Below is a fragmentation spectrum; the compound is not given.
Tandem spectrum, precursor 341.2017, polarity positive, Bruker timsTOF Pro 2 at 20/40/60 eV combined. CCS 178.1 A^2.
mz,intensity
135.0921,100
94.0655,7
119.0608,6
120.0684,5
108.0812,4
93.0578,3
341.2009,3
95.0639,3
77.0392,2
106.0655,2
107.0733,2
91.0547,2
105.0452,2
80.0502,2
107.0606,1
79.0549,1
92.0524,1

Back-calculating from [M+H]+, 341.2017 - 1.0073 yields a neutral mass of 340.1944 Da.
Of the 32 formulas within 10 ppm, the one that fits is C16H28N4O2S (+3.3 ppm, RDBE 5).
Explaining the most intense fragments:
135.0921 C8H11N2+, loss of C8H18N2O2S
120.0684 C7H8N2+, loss of C9H21N2O2S
119.0608 C7H7N2+, loss of C9H22N2O2S
108.0812 C7H10N+, loss of C9H19N3O2S
94.0655 C6H8N+, loss of C10H21N3O2S
Record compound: N-({1-[(5-cyclopropyl-1-methyl-1H-pyrazol-4-yl)methyl]piperidin-3-yl}methyl)-N-methylmethanesulfonamide [C16H28N4O2S] CN(CC1CCCN(Cc2cnn(C)c2C2CC2)C1)S(C)(=O)=O
